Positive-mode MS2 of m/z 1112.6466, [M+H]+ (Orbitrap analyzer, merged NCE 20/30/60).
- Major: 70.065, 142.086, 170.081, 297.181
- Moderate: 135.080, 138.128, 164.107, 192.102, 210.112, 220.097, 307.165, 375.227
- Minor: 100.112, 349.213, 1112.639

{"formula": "C57H89N7O15", "name": "Didemnin B", "smiles": "CCC(C)C1NC(=O)C(NC(=O)C(CC(C)C)N(C)C(=O)C2CCCN2C(=O)C(C)O)C(C)OC(=O)C(Cc2ccc(OC)cc2)N(C)C(=O)C2CCCN2C(=O)C(CC(C)C)NC(=O)C(C)C(=O)C(C(C)C)OC(=O)CC1O"}
